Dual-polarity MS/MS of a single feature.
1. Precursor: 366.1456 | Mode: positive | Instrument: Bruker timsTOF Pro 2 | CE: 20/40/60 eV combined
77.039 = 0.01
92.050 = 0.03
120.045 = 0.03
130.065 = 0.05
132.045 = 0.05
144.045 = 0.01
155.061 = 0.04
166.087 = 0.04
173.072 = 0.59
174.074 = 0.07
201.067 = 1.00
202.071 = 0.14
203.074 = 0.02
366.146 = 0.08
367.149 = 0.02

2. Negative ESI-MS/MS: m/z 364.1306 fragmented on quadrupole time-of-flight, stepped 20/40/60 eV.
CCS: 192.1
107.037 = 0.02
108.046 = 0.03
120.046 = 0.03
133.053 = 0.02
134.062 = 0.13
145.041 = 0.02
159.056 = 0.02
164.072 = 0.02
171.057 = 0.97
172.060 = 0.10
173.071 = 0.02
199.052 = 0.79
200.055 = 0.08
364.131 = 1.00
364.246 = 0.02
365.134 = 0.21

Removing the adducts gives 365.1383 from 366.1456 as [M+H]+; 365.1379 from 364.1306 as [M-H]-.
- Determine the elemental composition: C20H19N3O4
- Which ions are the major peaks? from the [M+H]+ precursor, 201.067 C11H9N2O2+; 173.072 C10H9N2O+; 166.087 C9H12NO2+; 132.045 C8H6NO+; 130.065 C9H8N+
- Write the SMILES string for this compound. O=C(CCc1nc2ccccc2c(=O)[nH]1)Nc1ccc2c(c1)OCCCO2
